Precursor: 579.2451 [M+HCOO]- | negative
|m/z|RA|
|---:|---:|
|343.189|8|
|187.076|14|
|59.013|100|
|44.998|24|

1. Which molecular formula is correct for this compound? C28H38O10
2. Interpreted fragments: 187.076 C12H11O2-, 59.013 C2H3O2-, 44.998 CHO2-
3. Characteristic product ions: 59.013 = acetate or sugar cross-ring ion
4. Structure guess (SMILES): C=C1CC2C3(C)C(OC(C)=O)CC(=O)OC(C)(C)C3C(O)C(OC(C)=O)C2(C)C2C(=O)OC(C)C(=O)C12C
5. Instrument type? Orbitrap ID-X
6. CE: 60% (normalized)
